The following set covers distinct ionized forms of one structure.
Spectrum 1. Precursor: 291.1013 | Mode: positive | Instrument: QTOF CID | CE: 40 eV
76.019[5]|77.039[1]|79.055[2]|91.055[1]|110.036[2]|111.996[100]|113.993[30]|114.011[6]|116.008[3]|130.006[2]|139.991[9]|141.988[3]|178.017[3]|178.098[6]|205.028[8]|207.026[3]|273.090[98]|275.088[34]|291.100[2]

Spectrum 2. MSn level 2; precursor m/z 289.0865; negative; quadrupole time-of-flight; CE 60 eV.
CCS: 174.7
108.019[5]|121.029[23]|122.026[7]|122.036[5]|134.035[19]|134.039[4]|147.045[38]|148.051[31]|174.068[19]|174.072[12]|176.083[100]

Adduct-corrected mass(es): 290.0940 from 291.1013 as [M+H]+; 290.0938 from 289.0865 as [M-H]-.
Predicted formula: C14H15ClN4O
Annotate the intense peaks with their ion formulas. from the [M-H]- precursor, 176.083 C9H10N3O-, 148.051 C7H6N3O-, 134.035 C6H4N3O-, 122.036 C5H4N3O-, 108.019 C4H2N3O-
Name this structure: 4-chloro-N-(5-cyclopentyl-1H-pyrazol-3-yl)pyridine-2-carboxamide
Top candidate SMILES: O=C(Nc1cc(C2CCCC2)[nH]n1)c1cc(Cl)ccn1
